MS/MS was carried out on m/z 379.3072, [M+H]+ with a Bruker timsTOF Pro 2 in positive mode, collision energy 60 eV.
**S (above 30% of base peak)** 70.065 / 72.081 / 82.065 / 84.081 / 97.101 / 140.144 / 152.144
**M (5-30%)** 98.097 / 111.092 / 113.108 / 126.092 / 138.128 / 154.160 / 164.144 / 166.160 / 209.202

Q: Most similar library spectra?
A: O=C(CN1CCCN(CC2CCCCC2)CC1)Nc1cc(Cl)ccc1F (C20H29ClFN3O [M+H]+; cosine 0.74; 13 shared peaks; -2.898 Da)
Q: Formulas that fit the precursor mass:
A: C21H38N4O2 (+1.2 ppm), C19H37F3N4 (+7.6 ppm), C18H42N4O2S (-7.7 ppm); 14 CHNOPSFCl formulas within 10 ppm
Q: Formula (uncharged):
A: C21H38N4O2
Q: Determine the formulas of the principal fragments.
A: 140.144 C9H18N+, 84.081 C5H10N+, 72.081 C4H10N+
Q: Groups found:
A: amide, tertiary amine, piperidine
Q: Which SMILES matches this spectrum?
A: CC(=O)N1CCC(NC(=O)CN2CCCN(CC3CCCCC3)CC2)CC1
